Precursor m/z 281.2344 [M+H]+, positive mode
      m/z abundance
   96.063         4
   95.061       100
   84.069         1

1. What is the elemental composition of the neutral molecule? C15H28N4O
2. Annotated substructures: alcohol; tertiary amine; piperazine; pyrazole
3. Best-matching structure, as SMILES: Cn1cc(CN2CCN(CC(O)C(C)(C)C)CC2)cn1
4. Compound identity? 3,3-dimethyl-1-{4-[(1-methyl-1H-pyrazol-4-yl)methyl]piperazin-1-yl}butan-2-ol
5. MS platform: Bruker timsTOF Pro 2
6. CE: 40 eV
7. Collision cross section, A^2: 176.1
